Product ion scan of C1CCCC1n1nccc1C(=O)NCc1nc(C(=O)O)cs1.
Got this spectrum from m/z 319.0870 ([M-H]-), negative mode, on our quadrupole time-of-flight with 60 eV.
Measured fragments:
**ABUNDANT** 70.9828, 71.9905, 111.0024 [C4H3N2S-], 112.0109 [C4H4N2S-], 134.0373 [C6H4N3O-]
**LESS ABUNDANT** 83.9977, 113.0177 [C4H5N2S-], 164.9976
